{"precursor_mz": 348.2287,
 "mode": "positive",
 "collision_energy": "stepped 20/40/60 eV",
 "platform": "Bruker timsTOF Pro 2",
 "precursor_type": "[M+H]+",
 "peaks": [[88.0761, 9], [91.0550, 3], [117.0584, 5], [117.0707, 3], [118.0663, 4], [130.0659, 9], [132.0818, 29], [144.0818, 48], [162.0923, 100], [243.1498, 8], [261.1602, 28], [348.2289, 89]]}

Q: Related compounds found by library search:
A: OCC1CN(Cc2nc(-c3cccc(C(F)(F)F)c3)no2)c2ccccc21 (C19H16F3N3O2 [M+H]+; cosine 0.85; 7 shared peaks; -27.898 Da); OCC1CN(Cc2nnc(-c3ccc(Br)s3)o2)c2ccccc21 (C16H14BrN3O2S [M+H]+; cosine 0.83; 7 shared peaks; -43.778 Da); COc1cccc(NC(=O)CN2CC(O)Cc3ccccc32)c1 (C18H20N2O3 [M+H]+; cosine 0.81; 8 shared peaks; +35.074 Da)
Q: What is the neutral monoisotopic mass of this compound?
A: 347.2209
Q: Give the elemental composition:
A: C19H29N3O3
Q: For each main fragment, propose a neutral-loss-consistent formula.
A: 261.1602 C15H21N2O2+; 162.0923 C10H12NO+; 144.0818 C10H10N+; 132.0818 C9H10N+; 88.0761 C4H10NO+
Q: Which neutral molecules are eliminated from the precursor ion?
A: C4H9NO (morpholine) to 261.1602
Q: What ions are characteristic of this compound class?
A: 91.0550 = benzyl/tropylium
Q: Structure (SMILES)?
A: CC(C)(CNC(=O)CN1CC(O)Cc2ccccc21)N1CCOCC1
